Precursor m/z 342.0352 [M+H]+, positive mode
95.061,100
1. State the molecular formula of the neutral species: C15H12BrN5
2. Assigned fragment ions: 95.061 C5H7N2+
3. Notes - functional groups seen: nitrile; benzene ring; pyridine; pyrazole; aryl bromide
4. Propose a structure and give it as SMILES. c1(CNc2c(C#N)cnc3c(Br)cccc23)cnn(C)c1
5. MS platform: Bruker timsTOF Pro 2
6. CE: 60 eV
7. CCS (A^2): 173.4
